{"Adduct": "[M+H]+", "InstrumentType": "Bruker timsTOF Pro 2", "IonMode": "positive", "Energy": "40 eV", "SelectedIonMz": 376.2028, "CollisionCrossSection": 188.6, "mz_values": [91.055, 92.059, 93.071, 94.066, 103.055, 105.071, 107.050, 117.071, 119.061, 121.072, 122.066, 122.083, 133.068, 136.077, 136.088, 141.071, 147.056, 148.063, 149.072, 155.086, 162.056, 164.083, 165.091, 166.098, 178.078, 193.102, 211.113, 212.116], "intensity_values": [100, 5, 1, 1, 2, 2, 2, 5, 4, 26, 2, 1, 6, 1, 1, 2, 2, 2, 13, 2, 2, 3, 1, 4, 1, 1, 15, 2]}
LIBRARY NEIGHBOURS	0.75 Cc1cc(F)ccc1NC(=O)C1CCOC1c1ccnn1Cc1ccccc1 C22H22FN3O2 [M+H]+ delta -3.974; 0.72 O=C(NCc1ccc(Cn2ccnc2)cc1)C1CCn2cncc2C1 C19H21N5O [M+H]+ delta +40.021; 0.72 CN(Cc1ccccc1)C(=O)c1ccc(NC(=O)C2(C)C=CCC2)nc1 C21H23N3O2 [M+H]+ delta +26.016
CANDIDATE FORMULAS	C16H25N9S (+0.4 ppm), C23H25N3O2 (+2.3 ppm), C20H29ClF3N (+3.9 ppm), C21H24F3N3 (+8.8 ppm); 60 CHNOPSFCl formulas within 10 ppm
FORMULA	C23H25N3O2
PRECURSOR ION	C23H26N3O2+
SMILES	CC(NC(=O)C1CC1c1cnn(C)c1)c1cccc(OCc2ccccc2)c1
